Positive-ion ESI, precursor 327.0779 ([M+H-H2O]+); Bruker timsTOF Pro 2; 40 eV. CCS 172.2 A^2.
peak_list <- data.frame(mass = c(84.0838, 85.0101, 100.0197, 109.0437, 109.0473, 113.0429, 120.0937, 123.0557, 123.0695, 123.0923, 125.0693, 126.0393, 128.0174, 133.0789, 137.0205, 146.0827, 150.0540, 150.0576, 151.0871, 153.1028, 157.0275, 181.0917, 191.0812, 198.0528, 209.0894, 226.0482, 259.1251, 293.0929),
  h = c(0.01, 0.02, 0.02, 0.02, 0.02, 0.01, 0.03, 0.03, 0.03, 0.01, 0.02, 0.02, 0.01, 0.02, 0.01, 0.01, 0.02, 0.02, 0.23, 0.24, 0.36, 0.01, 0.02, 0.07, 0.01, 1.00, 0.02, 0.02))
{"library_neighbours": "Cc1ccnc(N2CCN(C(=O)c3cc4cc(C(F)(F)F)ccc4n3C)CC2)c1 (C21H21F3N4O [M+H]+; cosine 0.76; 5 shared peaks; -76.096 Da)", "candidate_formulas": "C15H15F3N2O2S (+1.6 ppm), C9H20N4O6S2 (-3.6 ppm), C11H14FN6O4P (+4.0 ppm), C16H18ClFO5 (-4.3 ppm), C11H22FN2O3PS2 (+5.3 ppm); 110 CHNOPSFCl formulas within 10 ppm", "formula": "C15H15F3N2O2S", "smiles": "Cn1c(C(=O)NC2CCS(=O)C2)cc2cc(C(F)(F)F)ccc21"}
